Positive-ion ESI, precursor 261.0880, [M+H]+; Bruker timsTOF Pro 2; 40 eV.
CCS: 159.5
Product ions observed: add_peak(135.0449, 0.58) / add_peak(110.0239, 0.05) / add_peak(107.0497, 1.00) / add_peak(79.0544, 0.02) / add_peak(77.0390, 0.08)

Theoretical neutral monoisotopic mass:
260.0797
What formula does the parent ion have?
C13H13N2O4+
Interpreted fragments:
135.0449 C8H7O2+, 110.0239 C5H4NO2+, 107.0497 C7H7O+, 77.0390 C6H5+
Calculated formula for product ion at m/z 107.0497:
C7H7O+
Proposed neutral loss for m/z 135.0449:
C5H6N2O2
Fingerprint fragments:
77.0390 = phenyl
Formula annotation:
C13H12N2O4
Number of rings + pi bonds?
9
Functional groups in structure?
carboxylic acid; amide; benzene ring
Please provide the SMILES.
Cc1ocnc1C(=O)NCc1ccc(C(=O)O)cc1
